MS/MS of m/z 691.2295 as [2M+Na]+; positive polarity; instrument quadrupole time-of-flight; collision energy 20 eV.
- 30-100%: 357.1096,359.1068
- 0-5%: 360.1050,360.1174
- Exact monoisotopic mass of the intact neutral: 334.1197
- Give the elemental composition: C16H19ClN4O2
